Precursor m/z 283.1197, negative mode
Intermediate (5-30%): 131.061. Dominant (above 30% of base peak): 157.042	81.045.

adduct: [M-H]-
neutral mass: 284.1273
formula: C15H16N4O2
precursor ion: C15H15N4O2-
groups: amide; benzene ring; pyrazole
smiles: CC(=O)N1CCc2cc(NC(=O)c3cc(C)n[nH]3)ccc21
instrument: Bruker timsTOF Pro 2
collision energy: 60 eV
ccs: 197.3
